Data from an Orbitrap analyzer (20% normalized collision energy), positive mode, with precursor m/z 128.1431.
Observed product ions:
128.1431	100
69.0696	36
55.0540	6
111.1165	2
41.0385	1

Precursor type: [M+H]+
Neutral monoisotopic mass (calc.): 127.1361
What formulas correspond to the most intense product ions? 69.0696 C5H9+, 55.0540 C4H7+
Interpret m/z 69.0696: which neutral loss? C3H9N
From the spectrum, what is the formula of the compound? C8H17N
Which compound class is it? Alkaloids and derivatives
Give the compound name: (S)-2-Propylpiperidine
Canonical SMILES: CCCC1CCCCN1
